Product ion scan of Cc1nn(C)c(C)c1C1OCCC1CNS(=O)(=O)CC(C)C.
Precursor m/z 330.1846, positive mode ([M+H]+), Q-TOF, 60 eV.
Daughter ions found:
m/z 83.050 intensité 602 = C5H7O+; m/z 111.092 intensité 1000 = C6H11N2+; m/z 123.092 intensité 270 = C7H11N2+; m/z 135.092 intensité 461 = C8H11N2+; m/z 137.108 intensité 849 = C8H13N2+; m/z 149.107 intensité 260 = C9H13N2+; m/z 151.124 intensité 213 = C9H15N2+; m/z 179.118 intensité 309 = C10H15N2O+
CCS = 174.7
